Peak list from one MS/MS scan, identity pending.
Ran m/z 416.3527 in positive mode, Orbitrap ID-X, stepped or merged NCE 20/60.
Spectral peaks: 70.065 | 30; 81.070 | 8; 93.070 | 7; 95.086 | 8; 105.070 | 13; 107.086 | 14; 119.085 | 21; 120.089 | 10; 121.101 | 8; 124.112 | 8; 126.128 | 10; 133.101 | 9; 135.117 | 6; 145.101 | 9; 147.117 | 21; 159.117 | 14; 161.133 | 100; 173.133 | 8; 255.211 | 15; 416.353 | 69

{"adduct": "[M+H]+", "formula": "C27H45NO2", "groups": "alcohol, secondary amine, piperidine, steroid-type tetracycle", "smiles": "CC1CCC2(NC1)OC1CC3C4CCC5CC(O)CCC5(C)C4CCC3(C)C1C2C", "name": "Tomatidine", "main_family": "Solanaceae"}
